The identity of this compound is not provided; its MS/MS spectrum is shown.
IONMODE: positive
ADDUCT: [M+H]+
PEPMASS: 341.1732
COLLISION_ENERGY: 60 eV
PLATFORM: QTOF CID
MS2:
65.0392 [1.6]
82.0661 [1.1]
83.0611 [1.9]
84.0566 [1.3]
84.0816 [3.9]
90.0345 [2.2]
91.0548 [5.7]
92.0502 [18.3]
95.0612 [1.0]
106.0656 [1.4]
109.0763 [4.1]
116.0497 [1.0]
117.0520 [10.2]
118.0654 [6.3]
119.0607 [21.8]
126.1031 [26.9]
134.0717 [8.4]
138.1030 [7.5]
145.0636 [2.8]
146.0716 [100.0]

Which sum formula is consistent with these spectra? C17H20N6O2
Structure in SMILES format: CC(=O)N1CCCC(c2noc(Cn3ncc4cc(C)cnc43)n2)C1
